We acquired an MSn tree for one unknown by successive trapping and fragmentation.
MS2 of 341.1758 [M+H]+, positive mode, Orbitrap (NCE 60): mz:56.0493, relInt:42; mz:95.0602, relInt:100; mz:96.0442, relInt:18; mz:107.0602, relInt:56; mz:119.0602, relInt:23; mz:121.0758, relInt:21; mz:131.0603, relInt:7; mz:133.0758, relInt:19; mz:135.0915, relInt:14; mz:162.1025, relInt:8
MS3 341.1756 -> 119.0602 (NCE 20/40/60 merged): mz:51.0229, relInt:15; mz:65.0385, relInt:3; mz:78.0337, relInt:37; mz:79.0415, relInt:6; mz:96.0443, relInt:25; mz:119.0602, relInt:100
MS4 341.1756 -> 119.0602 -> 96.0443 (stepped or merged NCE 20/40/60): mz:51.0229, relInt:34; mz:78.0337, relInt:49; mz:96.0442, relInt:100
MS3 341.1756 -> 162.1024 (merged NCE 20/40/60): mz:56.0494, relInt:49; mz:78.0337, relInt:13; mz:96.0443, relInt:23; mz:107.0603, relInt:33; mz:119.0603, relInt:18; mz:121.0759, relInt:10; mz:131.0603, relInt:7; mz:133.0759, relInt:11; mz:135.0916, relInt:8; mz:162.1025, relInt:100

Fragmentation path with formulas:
C22H21N4+ -(C15H14N2)-> C7H7N2+
C22H21N4+ -(C13H9N)-> C9H12N3+
Formula:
C22H20N4
Structure, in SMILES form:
c1ccc(N2CCN(N=C3c4ccccc4-c4ccccc43)CC2)nc1
